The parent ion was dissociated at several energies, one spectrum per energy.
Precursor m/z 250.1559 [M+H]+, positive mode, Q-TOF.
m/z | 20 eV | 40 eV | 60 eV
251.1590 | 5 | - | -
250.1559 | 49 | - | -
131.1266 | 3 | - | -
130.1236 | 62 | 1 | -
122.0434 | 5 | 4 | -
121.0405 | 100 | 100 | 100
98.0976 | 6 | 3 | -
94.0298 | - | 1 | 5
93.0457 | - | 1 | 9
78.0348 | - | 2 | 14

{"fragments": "130.1236 C7H16NO+, 121.0405 C6H5N2O+, 78.0348 C5H4N+", "formula": "C13H19N3O2", "smiles": "COCC1CCCN(C(=O)Nc2cccnc2)C1"}
